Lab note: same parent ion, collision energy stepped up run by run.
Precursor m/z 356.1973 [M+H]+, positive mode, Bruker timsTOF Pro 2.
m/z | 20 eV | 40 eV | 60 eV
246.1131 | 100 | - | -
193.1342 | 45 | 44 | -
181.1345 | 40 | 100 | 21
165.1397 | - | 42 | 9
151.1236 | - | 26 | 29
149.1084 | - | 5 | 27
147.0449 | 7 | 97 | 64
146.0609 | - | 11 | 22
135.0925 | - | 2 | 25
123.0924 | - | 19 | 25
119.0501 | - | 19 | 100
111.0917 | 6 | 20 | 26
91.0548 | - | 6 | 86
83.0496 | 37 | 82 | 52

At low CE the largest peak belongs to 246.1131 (C14H16NO3+); by high CE, 119.0501 (C8H7O+) is largest.
Peak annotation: 246.1131 C14H16NO3+; 193.1342 C11H17N2O+; 181.1345 C10H17N2O+; 165.1397 C10H17N2+; 151.1236 C9H15N2+; 149.1084 C9H13N2+; 147.0449 C9H7O2+; 146.0609 C9H8NO+. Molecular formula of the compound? C20H25N3O3. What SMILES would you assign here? Cc1nn(C)c(C)c1C1OCCC1CNC(=O)c1ccc2c(c1)COC2.
